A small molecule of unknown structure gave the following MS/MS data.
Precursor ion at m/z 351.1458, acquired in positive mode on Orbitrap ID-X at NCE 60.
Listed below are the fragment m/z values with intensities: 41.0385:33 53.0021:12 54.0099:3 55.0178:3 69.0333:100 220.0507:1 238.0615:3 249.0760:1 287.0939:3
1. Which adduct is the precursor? [M+H]+
2. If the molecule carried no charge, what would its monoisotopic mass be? 350.1379
3. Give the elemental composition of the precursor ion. C19H19N4O3+
4. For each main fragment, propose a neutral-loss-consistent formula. 287.0939 C17H11N4O+, 69.0333 C4H5O+, 53.0021 C3HO+, 41.0385 C3H5+
5. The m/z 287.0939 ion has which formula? C17H11N4O+
6. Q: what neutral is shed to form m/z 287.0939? C2H8O2
7. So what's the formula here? C19H18N4O3
8. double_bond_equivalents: 13
9. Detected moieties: ester, amide, benzene ring, pyrimidine
10. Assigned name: JAK3-IN-6
11. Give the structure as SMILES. C=C(C)C(=O)Nc1cccc(-c2ncnc3[nH]cc(C(=O)OCC)c23)c1
